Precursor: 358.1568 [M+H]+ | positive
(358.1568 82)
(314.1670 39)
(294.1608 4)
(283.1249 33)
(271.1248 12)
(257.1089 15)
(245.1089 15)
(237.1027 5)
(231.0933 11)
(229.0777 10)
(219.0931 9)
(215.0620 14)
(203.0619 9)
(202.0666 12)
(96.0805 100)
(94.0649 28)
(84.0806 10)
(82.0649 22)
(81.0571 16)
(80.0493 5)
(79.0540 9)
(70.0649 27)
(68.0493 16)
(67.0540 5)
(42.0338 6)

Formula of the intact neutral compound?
C19H20FN3O3
Superclass/class:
Quinoline carboxylic acids
Give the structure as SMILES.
CN1CC2CC1CN2c1cc2c(cc1F)c(=O)c(C(=O)O)cn2C1CC1
Name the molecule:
Danofloxacin
Instrument:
Orbitrap ID-X
Collision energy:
merged NCE 20/45/60
